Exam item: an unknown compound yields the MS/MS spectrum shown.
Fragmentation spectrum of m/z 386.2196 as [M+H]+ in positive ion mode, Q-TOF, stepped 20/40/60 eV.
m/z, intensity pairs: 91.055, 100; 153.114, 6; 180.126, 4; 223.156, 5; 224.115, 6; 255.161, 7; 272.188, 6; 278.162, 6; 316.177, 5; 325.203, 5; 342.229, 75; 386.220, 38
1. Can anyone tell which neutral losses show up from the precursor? CO2 (carbon dioxide) to 342.229
2. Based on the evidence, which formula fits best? C20H27N5O3
3. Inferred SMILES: N(Cc1nc(C2CCN(C(=O)CCC)CC2)n[nH]1)C(=O)OCc1ccccc1
